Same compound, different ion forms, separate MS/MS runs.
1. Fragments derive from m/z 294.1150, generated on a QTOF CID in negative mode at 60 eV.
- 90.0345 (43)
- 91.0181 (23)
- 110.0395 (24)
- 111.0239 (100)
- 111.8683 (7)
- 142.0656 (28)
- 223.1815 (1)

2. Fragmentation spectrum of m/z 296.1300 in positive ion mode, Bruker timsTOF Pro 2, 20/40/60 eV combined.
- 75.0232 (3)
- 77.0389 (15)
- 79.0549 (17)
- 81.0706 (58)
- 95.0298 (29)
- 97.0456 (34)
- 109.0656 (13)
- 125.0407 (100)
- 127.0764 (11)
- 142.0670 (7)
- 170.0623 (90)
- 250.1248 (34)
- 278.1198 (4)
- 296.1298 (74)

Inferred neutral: 295.1223 from 294.1150 as [M-H]-, 295.1227 from 296.1300 as [M+H]+
So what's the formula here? C15H18FNO4
Which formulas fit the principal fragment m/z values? from the [M+H]+ precursor, 250.1248 C14H17FNO2+, 170.0623 C8H9FNO2+, 125.0407 C7H6FO+, 97.0456 C6H6F+, 81.0706 C6H9+
Top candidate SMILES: O=C(COc1ccccc1F)NC1CCC(C(=O)O)CC1
Identify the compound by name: 4-[2-(2-fluorophenoxy)acetamido]cyclohexane-1-carboxylic acid
